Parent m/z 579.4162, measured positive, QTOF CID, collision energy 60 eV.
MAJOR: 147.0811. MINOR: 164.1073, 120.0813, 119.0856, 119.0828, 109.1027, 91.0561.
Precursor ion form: [2M+H]+. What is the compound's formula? C18H27NO2. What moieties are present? amide, benzene ring. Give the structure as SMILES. Cc1cc(C)c(C(=O)NCCC2CCOC(C)C2)c(C)c1.
